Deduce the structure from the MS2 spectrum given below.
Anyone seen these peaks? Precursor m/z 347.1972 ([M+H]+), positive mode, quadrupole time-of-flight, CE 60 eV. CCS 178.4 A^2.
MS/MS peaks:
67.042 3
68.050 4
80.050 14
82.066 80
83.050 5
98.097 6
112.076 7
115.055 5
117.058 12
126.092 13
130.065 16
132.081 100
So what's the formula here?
C19H26N2O4
Proposed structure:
CON1CCC(CC(=O)N2CCC(CC(=O)O)c3ccccc32)CC1
